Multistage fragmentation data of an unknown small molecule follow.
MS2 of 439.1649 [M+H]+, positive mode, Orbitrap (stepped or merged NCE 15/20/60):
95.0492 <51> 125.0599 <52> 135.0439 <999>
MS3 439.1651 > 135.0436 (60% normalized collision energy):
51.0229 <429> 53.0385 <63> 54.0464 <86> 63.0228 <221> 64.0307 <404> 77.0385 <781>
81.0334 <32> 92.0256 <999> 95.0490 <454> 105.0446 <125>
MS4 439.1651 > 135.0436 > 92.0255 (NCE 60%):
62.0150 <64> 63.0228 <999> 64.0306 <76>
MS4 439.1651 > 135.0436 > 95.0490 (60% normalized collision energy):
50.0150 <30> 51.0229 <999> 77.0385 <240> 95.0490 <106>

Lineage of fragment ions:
C27H23N2O4+ -(C19H16N2O2)-> C8H7O2+ -(C2H3O)-> C6H4O+
C27H23N2O4+ -(C19H16N2O2)-> C8H7O2+ -(C2O)-> C6H7O+
- Formula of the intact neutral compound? C27H22N2O4
- Connectivity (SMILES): COc1ccc(C(=O)NN2C(=O)C3C4c5ccccc5C(C)(c5ccccc54)C3C2=O)cc1
